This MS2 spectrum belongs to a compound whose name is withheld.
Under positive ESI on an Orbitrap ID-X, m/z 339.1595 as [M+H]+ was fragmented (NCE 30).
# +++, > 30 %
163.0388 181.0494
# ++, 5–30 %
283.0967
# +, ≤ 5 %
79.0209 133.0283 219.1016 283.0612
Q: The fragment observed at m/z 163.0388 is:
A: C9H7O3+
Q: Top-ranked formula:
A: C21H22O4
Q: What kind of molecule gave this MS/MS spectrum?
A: Phenylpropanoids and polyketides / Linear 1,3-diarylpropanoids
Q: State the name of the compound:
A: 4-Hydroxyderricin
Q: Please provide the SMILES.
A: COc1ccc(C(=O)C=Cc2ccc(O)cc2)c(O)c1CC=C(C)C
